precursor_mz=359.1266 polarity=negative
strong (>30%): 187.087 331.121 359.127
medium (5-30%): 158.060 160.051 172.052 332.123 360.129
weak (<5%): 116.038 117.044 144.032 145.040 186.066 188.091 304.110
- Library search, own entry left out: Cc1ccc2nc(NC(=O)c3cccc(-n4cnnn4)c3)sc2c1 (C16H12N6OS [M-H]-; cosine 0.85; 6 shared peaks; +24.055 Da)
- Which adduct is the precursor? [M-H]-
- If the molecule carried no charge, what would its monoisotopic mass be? 360.1335
- Formula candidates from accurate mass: C19H16N6O2 (+1.1 ppm), C11H26ClFN6S2 (+1.6 ppm), C17H29O2PS2 (-2.2 ppm), C13H26F2N2O3S2 (-3.9 ppm), C12H25FN2O7S (-7.7 ppm); 93 CHNOPSFCl formulas within 10 ppm
- Molecular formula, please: C19H16N6O2
- What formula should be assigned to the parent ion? C19H15N6O2-
- Which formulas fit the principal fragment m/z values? 331.121 C19H15N4O2-, 187.087 C11H11N2O-, 158.060 C10H8NO-
- What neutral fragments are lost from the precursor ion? N2 (nitrogen) to 331.121
- Compound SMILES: O=C(c1ccc(-n2cnnn2)cc1)N1CCC2(C1)C(=O)Nc1ccccc12
- Instrument: Bruker timsTOF Pro 2
- Which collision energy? 20 eV
- Collision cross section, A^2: 190.3
